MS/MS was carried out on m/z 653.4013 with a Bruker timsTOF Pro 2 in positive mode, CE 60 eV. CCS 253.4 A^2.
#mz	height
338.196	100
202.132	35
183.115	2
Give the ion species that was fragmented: [2M+Na]+
Mass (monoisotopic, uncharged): 315.2059
Formula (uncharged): C17H25N5O
What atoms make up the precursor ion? C34H50N10NaO2+
Identify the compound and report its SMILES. CC(C)c1cc(C(=O)N2CCCC(Cc3nccn3C)C2)n[nH]1
Known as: 3-[(1-methyl-1H-imidazol-2-yl)methyl]-1-[5-(propan-2-yl)-1H-pyrazole-3-carbonyl]piperidine
